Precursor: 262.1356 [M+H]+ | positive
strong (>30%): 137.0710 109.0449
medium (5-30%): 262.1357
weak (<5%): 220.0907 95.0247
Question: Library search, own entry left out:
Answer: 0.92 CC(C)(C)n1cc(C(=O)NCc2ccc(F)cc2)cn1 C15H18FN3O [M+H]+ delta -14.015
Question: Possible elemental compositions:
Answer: C14H16FN3O (+2.2 ppm), C8H18F3N3O3 (-6.5 ppm), C9H16F5N3 (+7.2 ppm); 12 CHNOPSFCl formulas within 10 ppm
Question: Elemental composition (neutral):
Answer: C14H16FN3O
Question: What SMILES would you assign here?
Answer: CC(C)n1cc(C(=O)NCc2ccc(F)cc2)cn1
Question: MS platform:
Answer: Bruker timsTOF Pro 2
Question: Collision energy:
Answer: 20 eV
Question: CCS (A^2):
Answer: 165.3
